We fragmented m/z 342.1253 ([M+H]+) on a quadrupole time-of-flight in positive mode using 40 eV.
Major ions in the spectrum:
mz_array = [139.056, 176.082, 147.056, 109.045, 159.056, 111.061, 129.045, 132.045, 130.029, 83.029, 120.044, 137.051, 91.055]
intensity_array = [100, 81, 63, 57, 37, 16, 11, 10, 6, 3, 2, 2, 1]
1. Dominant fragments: 176.082 C9H10N3O+; 159.056 C9H7N2O+; 147.056 C8H7N2O+; 139.056 C8H8FO+; 109.045 C7H6F+
2. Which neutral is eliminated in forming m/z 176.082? C9H7FO2
3. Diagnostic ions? 109.045 = fluorobenzyl
4. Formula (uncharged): C18H16FN3O3
5. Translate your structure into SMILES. COc1ccc(F)cc1CC(=O)NCc1nc2ccccc2c(=O)[nH]1
